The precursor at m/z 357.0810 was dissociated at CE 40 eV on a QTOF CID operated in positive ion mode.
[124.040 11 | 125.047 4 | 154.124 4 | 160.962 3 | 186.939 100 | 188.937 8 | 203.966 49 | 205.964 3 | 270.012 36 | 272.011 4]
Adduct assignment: [M+H]+. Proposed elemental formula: C15H21BrN2O3. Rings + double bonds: 6. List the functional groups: amide; alcohol; tertiary amine; pyrrolidine; furan; aryl bromide. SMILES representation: Cc1oc(Br)cc1C(=O)NC1CCCC1N1CCC(O)C1.
